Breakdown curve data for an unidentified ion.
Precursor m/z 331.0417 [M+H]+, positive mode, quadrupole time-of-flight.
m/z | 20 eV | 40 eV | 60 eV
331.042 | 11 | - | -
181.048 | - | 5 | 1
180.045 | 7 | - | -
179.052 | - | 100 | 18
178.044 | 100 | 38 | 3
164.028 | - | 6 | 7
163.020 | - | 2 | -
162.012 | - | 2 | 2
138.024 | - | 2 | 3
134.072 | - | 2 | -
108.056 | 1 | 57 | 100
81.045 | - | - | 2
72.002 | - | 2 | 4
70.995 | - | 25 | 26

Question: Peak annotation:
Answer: 178.044 C8H8N3S+
Question: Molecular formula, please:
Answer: C15H11ClN4OS
Question: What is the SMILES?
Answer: Cn1cc(-c2nc(COc3ccc(C#N)cc3Cl)cs2)cn1
